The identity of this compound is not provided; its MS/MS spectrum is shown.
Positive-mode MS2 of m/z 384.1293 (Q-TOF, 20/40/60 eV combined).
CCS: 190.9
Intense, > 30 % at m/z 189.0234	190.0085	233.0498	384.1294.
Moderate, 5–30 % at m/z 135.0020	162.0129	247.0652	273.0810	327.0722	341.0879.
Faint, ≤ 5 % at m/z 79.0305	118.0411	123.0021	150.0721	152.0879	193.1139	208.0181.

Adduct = [M+H]+
Formula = C19H18FN5OS
Smiles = CC1CN(c2ccccc2F)CCN1C(=O)c1csc(-c2cnccn2)n1
